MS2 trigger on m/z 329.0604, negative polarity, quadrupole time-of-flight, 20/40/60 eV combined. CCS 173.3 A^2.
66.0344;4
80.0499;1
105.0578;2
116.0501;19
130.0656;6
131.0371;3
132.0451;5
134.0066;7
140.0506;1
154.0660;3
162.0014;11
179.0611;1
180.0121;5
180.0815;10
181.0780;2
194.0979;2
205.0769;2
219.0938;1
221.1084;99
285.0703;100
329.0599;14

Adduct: [M-H]-
If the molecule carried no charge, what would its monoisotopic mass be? 330.0674
What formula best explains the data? C16H14N2O4S
Interpreted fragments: 285.0703 C15H13N2O2S-; 162.0014 C8H4NOS-; 116.0501 C8H6N-
Assigned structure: Cc1cc(C#N)ccc1S(=O)(=O)Nc1cccc(CC(=O)O)c1
